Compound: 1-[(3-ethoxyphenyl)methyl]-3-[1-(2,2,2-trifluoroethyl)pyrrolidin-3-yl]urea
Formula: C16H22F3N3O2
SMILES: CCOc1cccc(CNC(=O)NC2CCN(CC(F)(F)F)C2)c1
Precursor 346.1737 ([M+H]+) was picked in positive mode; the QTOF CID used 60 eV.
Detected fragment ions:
mzs = [77.040,79.055,80.052,83.011,91.055,92.032,107.050,110.022,112.038,135.081,150.053,152.069]
intensities = [12,8,3,21,12,3,35,100,8,14,8,92]
ion = ["","","","C2H2F3+","","C3H4F2N+","","C3H3F3N+","C3H5F3N+","","C6H7F3N+","C6H9F3N+"]
